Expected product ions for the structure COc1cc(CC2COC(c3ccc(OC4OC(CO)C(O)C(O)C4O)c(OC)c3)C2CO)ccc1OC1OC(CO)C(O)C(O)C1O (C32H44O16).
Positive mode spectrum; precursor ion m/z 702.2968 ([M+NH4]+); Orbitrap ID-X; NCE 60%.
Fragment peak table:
> 189.0913 100 C12H13O2+
> 219.1021 58 C13H15O3+
> 174.0679 53 C11H10O2+
> 201.0914 37 C13H13O2+
> 131.0857 29 C10H11+
> 159.0806 26 C11H11O+
> 157.0650 25 C11H9O+
> 129.0700 24 C10H9+
